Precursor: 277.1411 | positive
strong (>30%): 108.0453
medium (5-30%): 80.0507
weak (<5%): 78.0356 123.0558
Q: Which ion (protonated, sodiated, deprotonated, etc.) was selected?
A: [M+H]+
Q: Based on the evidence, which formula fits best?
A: C12H16N6O2
Q: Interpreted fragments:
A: 108.0453 C6H6NO+, 80.0507 C5H6N+
Q: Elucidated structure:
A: CC(C)Oc1ccc(CNC(=O)Cn2cnnn2)cn1
Q: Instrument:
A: Bruker timsTOF Pro 2
Q: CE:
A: 40 eV
Q: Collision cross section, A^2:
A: 160.6
